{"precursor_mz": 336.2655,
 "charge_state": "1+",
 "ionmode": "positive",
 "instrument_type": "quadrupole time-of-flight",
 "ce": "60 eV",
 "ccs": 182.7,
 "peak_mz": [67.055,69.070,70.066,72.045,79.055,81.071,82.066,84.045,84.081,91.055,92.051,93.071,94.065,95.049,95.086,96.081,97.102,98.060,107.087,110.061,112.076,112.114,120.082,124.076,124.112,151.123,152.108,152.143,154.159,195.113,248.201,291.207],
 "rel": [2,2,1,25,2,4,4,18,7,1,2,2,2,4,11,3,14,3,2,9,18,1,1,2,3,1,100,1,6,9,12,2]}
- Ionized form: [M+H]+
- What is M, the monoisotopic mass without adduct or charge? 335.2573
- Base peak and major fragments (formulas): 152.108 C9H14NO+; 84.045 C4H6NO+; 72.045 C3H6NO+
- How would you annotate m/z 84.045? C4H6NO+
- What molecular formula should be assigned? C19H33N3O2
- Present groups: amide, urea, piperidine
- Title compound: N4-(cyclohexylmethyl)-N1,N1-dimethyl-N4-(prop-2-en-1-yl)piperidine-1,4-dicarboxamide
- Proposed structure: C=CCN(CC1CCCCC1)C(=O)C1CCN(C(=O)N(C)C)CC1
